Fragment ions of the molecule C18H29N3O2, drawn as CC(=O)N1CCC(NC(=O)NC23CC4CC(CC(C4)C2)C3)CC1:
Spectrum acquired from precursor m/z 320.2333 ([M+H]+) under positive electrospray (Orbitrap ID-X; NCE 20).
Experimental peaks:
84.0806 21
126.0912 75
135.1167 469
143.1178 999
